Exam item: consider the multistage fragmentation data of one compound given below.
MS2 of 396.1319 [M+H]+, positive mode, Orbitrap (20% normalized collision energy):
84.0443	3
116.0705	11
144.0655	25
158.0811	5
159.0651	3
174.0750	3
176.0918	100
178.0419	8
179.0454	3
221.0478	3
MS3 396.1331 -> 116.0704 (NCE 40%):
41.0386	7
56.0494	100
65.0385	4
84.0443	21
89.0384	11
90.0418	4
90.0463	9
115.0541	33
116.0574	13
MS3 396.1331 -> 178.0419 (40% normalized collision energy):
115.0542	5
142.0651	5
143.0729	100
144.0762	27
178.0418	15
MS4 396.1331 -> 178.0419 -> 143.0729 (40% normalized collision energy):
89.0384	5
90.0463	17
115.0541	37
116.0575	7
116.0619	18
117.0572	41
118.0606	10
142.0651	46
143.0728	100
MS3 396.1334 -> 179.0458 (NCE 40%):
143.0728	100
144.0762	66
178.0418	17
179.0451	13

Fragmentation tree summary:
C18H23ClN3O5+ -(C13H13ClN2O3)-> C5H10NO2+
C18H23ClN3O5+ -(C8H14N2O5)-> C10H9ClN+ -(Cl)-> C10H9N+
C18H23ClN3O5+ -(C10H16ClNO2)-> C8H7N2O3+
- Which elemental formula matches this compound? C18H22ClN3O5
- Which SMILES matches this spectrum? COC(=O)CCC(NC(=O)NCCc1c[nH]c2ccc(Cl)cc12)C(=O)OC
